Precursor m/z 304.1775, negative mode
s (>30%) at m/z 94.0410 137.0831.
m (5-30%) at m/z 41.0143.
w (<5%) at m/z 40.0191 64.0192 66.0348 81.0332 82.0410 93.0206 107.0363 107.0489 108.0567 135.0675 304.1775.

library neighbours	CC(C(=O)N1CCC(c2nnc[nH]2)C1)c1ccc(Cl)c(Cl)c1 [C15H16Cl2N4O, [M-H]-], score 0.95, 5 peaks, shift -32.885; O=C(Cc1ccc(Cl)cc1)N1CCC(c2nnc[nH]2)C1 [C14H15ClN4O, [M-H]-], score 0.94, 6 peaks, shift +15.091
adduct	[M-H]-
candidate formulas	C15H31NOS2 (+0.2 ppm), C15H23N5O2 (-1.3 ppm), C10H24ClN9 (+1.5 ppm), C10H23F4N5O (+3.0 ppm); 5 CHNOPSFCl formulas within 5 ppm
formula	C15H23N5O2
precursor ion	C15H22N5O2-
fragments	137.0831 C6H9N4-; 135.0675 C6H7N4-; 108.0567 C5H6N3-; 107.0489 C5H5N3-; 94.0410 C4H4N3-
groups	amide, pyrrolidine
smiles	CC(=O)NC1(C(=O)N2CCC(c3ncn[nH]3)C2)CCCCC1
instrument	Orbitrap ID-X, MSn scans merged into one pseudo-MS2
collision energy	stepped or merged NCE 20/30/40/60
